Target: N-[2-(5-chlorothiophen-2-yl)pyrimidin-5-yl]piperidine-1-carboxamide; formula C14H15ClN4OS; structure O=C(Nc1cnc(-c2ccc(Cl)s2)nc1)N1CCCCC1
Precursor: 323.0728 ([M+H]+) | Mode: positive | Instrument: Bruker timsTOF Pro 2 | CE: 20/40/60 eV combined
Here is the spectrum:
# large (>30%)
237.9844 [C9H5ClN3OS+]
# medium (5-30%)
203.0154, 323.0735 [C14H16ClN4OS+], 148.0098, 159.0437, 86.0975 [C5H12N+]
# small (<5%)
202.0075 [C9H4N3OS+], 194.0127
Collision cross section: 179.2
